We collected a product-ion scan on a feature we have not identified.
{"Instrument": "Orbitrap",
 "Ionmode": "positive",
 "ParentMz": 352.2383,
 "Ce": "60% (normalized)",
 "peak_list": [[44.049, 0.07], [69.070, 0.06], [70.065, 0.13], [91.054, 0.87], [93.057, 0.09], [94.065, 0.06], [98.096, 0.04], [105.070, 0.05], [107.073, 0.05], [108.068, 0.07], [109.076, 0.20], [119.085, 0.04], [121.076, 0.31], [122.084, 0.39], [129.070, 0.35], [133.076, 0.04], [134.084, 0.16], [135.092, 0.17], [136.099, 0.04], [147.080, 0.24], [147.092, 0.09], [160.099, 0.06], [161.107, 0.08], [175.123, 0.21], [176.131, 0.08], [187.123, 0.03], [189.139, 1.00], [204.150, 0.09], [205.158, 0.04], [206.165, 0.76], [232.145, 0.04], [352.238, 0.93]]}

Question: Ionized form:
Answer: [M+H]+
Question: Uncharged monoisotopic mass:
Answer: 351.2311
Question: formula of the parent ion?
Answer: C22H30N3O+
Question: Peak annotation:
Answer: 206.165 C12H20N3+, 189.139 C12H17N2+, 175.123 C11H15N2+, 147.080 C10H11O+, 129.070 C10H9+, 122.084 C7H10N2+, 121.076 C7H9N2+, 91.054 C7H7+
Question: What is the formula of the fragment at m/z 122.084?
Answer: C7H10N2+
Question: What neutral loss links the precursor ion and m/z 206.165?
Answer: C10H10O
Question: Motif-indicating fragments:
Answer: 91.054 = benzyl/tropylium
Question: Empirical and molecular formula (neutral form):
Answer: C22H29N3O
Question: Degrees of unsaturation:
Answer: 10
Question: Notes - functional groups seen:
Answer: amide; aniline nitrogen; benzene ring; pyridine; piperidine
Question: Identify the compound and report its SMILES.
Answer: Cc1cc(N2CCC(CNC(=O)CCCc3ccccc3)CC2)ccn1
